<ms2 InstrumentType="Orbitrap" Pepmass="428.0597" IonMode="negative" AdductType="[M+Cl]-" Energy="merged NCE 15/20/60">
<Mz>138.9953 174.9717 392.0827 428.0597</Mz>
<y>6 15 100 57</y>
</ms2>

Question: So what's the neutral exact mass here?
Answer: 393.0898
Question: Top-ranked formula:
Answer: C20H21Cl2NO3
Question: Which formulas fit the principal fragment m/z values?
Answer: 392.0827 C20H20Cl2NO3-; 174.9717 C7H5Cl2O-; 138.9953 C7H4ClO-
Question: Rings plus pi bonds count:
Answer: 10
Question: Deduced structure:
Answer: O=C(NCC1(c2ccccc2)CCOCC1)C(O)c1cc(Cl)cc(Cl)c1
